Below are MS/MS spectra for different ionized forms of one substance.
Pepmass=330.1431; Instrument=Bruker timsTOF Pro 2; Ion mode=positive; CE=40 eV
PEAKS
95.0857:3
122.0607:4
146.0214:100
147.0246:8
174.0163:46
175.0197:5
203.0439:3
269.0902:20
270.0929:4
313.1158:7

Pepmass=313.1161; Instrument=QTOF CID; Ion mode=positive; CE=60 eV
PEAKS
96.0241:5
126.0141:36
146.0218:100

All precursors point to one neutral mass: 329.1358 from 330.1431 as [M+H]+, 329.1354 from 313.1161 as [M+H-NH3]+.
Question: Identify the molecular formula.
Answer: C15H18F3N3O2
Question: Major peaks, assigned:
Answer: from the [M+H]+ precursor, 313.1158 C15H16F3N2O2+, 269.0902 C13H12F3N2O+, 174.0163 C7H3F3NO+, 146.0214 C6H3F3N+, 95.0857 C7H11+
Question: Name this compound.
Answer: 2-{1-[3-(trifluoromethyl)pyridine-2-carbonyl]azepan-4-yl}acetamide
Question: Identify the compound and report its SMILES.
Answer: NC(=O)CC1CCCN(C(=O)c2ncccc2C(F)(F)F)CC1
